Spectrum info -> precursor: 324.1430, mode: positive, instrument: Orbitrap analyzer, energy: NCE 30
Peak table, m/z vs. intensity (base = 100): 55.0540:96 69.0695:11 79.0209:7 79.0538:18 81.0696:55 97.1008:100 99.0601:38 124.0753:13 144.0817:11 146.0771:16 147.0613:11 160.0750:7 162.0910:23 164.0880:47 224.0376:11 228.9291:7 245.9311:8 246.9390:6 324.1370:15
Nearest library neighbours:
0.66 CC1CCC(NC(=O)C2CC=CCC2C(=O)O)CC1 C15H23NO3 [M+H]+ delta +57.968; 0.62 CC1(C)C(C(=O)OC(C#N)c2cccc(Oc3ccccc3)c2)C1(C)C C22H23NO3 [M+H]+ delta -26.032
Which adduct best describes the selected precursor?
[M+H]+
Candidate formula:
C14H23F2NO3S
Proposed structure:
N(C(=O)C1CCCC1C(F)F)S(=O)(=O)CC1CCCCC1
